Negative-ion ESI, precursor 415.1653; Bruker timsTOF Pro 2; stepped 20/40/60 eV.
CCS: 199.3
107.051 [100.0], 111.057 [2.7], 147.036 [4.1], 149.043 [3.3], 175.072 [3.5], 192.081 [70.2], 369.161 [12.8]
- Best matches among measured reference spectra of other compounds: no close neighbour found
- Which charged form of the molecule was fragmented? [M+HCOO]-
- Neutral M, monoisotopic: 370.1675
- State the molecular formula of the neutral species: C16H26N4O4S
- Detected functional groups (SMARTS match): sulfonamide; urea; benzene ring; piperazine
- Translate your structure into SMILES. Cc1cccc(OCCNC(=O)N2CCN(S(=O)(=O)N(C)C)CC2)c1
